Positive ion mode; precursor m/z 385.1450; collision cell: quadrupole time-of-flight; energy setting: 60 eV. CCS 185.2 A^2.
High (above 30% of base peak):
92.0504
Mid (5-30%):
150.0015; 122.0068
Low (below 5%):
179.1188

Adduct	[M+H]+
Formula	C18H20N6O2S
Smiles	COCCN(Cc1cccnc1)Cc1nnc2n(C)c(=O)c3sccc3n12
